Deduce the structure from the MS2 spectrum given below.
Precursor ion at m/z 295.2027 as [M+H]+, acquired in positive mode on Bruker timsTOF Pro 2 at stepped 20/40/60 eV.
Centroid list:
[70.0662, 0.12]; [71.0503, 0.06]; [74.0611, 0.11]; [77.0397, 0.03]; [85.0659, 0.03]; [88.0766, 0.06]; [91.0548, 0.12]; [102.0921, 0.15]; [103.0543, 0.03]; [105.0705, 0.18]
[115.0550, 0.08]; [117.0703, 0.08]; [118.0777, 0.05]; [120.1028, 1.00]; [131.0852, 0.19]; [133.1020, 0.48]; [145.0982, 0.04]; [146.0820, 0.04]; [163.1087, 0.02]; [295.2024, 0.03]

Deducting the [M+H]+ adduct from the precursor gives 295.2027 - 1.0073 = 294.1954 Da.
At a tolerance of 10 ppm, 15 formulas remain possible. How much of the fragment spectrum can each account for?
C13H27FN2O4 -0.2 ppm, 58%
C16H26N2O3 +3.7 ppm, 97%
C10H27N6O2P +7.2 ppm, 58%
C13H30N2O3S -7.8 ppm, 57%
C9H23FN8O2 +8.9 ppm, 83%
Final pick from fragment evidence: C16H26N2O3, at +3.7 ppm, RDBE 5.
Working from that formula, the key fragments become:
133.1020 C10H13+, loss of C6H14N2O3
131.0852 C10H11+, loss of C6H16N2O3
120.1028 C5H14NO2+, loss of C11H13NO
115.0550 C9H7+, loss of C7H20N2O3
105.0705 C8H9+, loss of C8H18N2O3
102.0921 C5H12NO+, loss of C11H15NO2
91.0548 C7H7+, loss of C9H20N2O3; benzyl/tropylium
74.0611 C3H8NO+, loss of C13H19NO2
70.0662 C4H8N+, loss of C12H19NO3
The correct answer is 1-[1-(2,6-dimethylphenyl)ethyl]-3-(1-hydroxy-4-methoxybutan-2-yl)urea, C16H26N2O3, SMILES COCCC(CO)NC(=O)NC(C)c1c(C)cccc1C.
